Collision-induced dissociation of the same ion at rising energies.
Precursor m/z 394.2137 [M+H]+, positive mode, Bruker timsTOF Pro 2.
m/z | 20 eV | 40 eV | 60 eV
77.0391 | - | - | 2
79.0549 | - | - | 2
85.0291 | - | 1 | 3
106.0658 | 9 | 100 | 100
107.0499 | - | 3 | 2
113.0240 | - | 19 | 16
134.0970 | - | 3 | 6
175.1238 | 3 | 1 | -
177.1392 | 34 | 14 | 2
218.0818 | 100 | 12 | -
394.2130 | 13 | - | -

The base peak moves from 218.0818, C12H12NO3+, at the lowest energy to 106.0658, C7H8N+, at the highest.
Q: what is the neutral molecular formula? C23H27N3O3. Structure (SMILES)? Cc1cccc(N2CCN(Cc3ccc(NC(=O)C4CC4C(=O)O)cc3)CC2)c1. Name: rac-(1R,2R)-2-[(4-{[4-(3-methylphenyl)piperazin-1-yl]methyl}phenyl)carbamoyl]cyclopropane-1-carboxylic acid.
